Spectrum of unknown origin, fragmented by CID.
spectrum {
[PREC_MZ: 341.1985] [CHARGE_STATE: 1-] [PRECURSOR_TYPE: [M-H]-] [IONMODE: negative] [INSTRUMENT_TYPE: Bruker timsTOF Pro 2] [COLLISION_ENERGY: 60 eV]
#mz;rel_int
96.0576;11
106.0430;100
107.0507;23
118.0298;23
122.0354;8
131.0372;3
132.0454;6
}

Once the [M-H]- adduct is accounted for, M = 341.1985 + 1.0073 = 342.2058 Da.
32 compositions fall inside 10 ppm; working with C19H26N4O2 (+0.6 ppm; RDBE 9).
Interpretation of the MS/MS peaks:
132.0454 C8H6NO-, loss of C11H19N3O
122.0354 C5H4N3O-, loss of C14H21NO
118.0298 C7H4NO-, loss of C12H21N3O
107.0507 C7H7O-, loss of C12H18N4O
106.0430 C5H4N3-, loss of C14H21NO2
96.0576 C4H6N3-, loss of C15H19NO2
Structure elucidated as c1(C)cc(NC(=O)N(Cc2cccc(O)c2)C2CC2)n(C(C)(C)C)n1; its formula is C19H26N4O2.
